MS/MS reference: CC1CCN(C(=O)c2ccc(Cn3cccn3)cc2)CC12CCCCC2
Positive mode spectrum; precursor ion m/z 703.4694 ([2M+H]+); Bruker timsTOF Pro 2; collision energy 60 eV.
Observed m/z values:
91.055 | 0.07 (C7H7+) / 119.050 | 0.02 (C8H7O+) / 166.160 | 0.12 (C11H20N+) / 256.206 | 0.26 (C18H26N+) / 284.202 | 1.00 (C19H26NO+) / 352.239 | 0.24 (C22H30N3O+)
Collision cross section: 264.6
